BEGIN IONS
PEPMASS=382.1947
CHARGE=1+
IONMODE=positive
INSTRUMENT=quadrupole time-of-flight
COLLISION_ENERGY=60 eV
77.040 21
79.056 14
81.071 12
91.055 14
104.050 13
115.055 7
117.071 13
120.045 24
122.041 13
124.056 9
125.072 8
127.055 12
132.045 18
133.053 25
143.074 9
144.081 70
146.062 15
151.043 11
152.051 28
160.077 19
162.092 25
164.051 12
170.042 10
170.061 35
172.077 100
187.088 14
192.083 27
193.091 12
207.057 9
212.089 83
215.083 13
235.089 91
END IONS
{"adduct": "[M+H]+", "formula": "C19H25F2N3O3", "smiles": "O=C(NC1CCN(c2ccccc2OC(F)F)C1)N1CC2(CCCOC2)C1"}
